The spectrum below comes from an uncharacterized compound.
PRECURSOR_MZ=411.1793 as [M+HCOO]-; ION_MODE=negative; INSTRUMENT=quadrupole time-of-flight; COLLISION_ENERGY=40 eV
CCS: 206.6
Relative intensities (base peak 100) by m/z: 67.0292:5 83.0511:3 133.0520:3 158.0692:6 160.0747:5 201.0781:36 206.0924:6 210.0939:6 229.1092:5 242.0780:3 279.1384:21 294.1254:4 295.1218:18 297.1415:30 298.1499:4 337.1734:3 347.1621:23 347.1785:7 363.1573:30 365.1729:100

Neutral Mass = 366.1804
Precursor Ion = C20H23N6O4-
Fragments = 365.1729 C19H21N6O2-, 347.1621 C19H19N6O-, 229.1092 C12H13N4O-, 210.0939 C14H12NO-, 206.0924 C10H12N3O2-, 201.0781 C10H9N4O-, 67.0292 C3H3N2-
Neutral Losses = CH2O2 (formic acid from the adduct) to 365.1729
Formula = C19H22N6O2
Rdbe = 12
Groups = amide, alcohol, benzene ring, pyrazole
Smiles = O=C(NC1CC(Cn2cccn2)CC1O)c1ccc(Cn2ccnn2)cc1
